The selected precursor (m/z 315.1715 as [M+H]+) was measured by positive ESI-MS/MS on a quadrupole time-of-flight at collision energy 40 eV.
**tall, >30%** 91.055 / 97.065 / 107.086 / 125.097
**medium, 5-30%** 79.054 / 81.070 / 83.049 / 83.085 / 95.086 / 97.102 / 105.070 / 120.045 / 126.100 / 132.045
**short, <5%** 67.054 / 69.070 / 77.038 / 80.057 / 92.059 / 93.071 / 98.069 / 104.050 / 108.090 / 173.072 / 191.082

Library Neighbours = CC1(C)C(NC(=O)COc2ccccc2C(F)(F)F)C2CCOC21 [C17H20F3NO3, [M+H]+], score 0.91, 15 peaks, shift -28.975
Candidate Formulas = C18H22N2O3 (+3.8 ppm), C10H27ClN6OS (-4.2 ppm), C8H20F2N8O3 (+5.0 ppm), C13H28FO5P (-5.1 ppm), C14H26F3O2P (+6.3 ppm); 36 CHNOPSFCl formulas within 10 ppm
Formula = C18H22N2O3
Groups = amide; nitrile; benzene ring
Smiles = CN(C(=O)COc1ccccc1C#N)C1C2CCOC2C1(C)C
